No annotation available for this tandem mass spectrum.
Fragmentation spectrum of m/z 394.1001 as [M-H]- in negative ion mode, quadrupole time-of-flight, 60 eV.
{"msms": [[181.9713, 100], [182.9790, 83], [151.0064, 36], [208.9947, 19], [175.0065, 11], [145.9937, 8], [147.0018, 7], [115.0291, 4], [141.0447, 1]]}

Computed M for [M-H]-: 394.1001 + 1.0073 = 395.1074
formula_candidates=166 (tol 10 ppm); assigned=C18H22ClN3O3S; error=+0.9 ppm; rdbe=9
Going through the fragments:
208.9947 C9H6ClN2S-, loss of C9H15NO3
182.9790 C7H4ClN2S-, loss of C11H17NO3
181.9713 C7H3ClN2S-, loss of C11H18NO3
151.0064 C7H4ClN2-, loss of C11H17NO3S
147.0018 C7H3N2S-, loss of C11H18ClNO3
115.0291 C7H3N2-, loss of C11H18ClNO3S
Candidate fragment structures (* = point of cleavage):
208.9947 *C(C)Sc1nc2ccc(Cl)cc2[nH]1
182.9790 *Sc1nc2ccc(Cl)cc2[nH]1
181.9713 *Sc1nc2ccc(Cl)cc2[nH]1
151.0064 *c1nc2ccc(Cl)cc2[nH]1
What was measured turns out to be CCOC(=O)C1CCN(C(=O)C(C)Sc2nc3ccc(Cl)cc3[nH]2)CC1, i.e. C18H22ClN3O3S.
